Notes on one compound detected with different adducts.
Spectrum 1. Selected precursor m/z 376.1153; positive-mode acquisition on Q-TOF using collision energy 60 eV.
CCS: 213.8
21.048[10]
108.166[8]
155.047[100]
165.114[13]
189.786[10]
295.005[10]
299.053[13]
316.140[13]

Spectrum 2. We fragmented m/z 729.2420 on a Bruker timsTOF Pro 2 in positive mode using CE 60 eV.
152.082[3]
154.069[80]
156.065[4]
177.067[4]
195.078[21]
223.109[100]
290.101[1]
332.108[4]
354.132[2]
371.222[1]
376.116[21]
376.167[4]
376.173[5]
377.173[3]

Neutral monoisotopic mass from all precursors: 353.1261 from 376.1153 as [M+Na]+, 353.1264 from 729.2420 as [2M+Na]+.
Formula	C20H19NO5
Fragments	from the [M+Na]+ precursor, 299.053 C17H10NNaO3+; 155.047 C9H8NaO+
Smiles	COC(=O)c1cccc2c1CCCN2C(=O)c1ccc2c(c1)OCCO2
